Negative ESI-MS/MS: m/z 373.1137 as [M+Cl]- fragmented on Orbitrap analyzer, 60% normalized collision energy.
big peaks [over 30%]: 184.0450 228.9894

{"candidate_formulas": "C17H20F2N2O3 (+0.3 ppm), C9H22ClF3N6O2 (-0.6 ppm), C14H25Cl2FN4 (+0.8 ppm), C12H20F6N2O2 (+4.1 ppm); 28 CHNOPSFCl formulas within 5 ppm", "formula": "C17H20F2N2O3", "groups": "amide, alcohol, benzene ring, piperidine, aryl fluoride", "smiles": "NC(=O)C1(O)CCN(C(=O)C2(c3ccc(F)cc3F)CCC2)CC1"}
